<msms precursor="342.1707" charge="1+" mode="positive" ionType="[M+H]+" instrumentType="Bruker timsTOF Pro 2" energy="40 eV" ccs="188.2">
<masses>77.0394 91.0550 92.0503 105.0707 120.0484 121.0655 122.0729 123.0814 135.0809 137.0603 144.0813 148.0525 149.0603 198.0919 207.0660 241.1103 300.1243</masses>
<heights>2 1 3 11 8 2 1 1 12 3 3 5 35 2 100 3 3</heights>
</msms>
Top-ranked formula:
C20H23NO4
Structural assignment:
Cc1cc(C(=O)Nc2ccccc2C(C)C)cc(C)c1OCC(=O)O
